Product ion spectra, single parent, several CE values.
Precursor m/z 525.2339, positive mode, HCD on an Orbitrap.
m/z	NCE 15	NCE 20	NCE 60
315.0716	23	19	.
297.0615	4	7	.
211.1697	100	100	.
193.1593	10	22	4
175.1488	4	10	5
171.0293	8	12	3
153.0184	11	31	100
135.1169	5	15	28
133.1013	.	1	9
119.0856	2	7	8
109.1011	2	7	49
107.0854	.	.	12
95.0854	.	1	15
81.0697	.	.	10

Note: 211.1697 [C13H23O2+] is the top peak at low CE, replaced by 153.0184 [C7H5O4+] once the energy is high.
Question: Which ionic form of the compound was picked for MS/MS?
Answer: [M+H]+
Question: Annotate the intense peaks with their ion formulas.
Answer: 315.0716 C13H15O9+; 211.1697 C13H23O2+; 193.1593 C13H21O+; 175.1488 C13H19+; 171.0293 C7H7O5+; 153.0184 C7H5O4+; 135.1169 C10H15+; 109.1011 C8H13+
Question: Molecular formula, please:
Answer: C26H36O11
Question: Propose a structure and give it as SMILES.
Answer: CC1=CC(=O)CC(C)(C)C1CCC(C)OC1OC(COC(=O)c2cc(O)c(O)c(O)c2)C(O)C(O)C1O
